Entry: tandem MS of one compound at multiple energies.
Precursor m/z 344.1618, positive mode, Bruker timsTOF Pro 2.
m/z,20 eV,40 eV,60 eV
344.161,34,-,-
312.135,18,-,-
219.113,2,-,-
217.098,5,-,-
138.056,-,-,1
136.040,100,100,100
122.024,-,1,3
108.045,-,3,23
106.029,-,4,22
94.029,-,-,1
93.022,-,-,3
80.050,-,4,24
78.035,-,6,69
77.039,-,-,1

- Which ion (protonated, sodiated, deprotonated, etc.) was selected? [M+H]+
- Fragment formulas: 312.135 C17H18N3O3+; 136.040 C7H6NO2+; 108.045 C6H6NO+; 106.029 C6H4NO+; 80.050 C5H6N+; 78.035 C5H4N+
- MolecularFormula: C18H21N3O4
- 2D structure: COC(=O)c1cccn1C1CCN(C(=O)c2cccnc2OC)CC1
